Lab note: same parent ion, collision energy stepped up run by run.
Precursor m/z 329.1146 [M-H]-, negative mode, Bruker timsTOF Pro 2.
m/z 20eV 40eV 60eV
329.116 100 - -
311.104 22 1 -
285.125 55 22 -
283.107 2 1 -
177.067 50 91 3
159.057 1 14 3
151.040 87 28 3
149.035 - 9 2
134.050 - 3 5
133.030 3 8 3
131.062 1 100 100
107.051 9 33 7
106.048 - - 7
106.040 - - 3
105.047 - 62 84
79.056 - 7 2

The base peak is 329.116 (C17H17N2O5-) when the collision energy is low and 131.062 (C8H7N2-) when it is high.
{"fragments": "311.104 C17H15N2O4-; 285.125 C16H17N2O3-; 177.067 C9H9N2O2-; 159.057 C9H7N2O-; 151.040 C8H7O3-; 131.062 C8H7N2-; 107.051 C7H7O-; 105.047 C6H5N2-", "formula": "C17H18N2O5", "smiles": "O=C(O)C1CC=CCC1C(=O)Nc1ccc(N2CCOC2=O)cc1"}
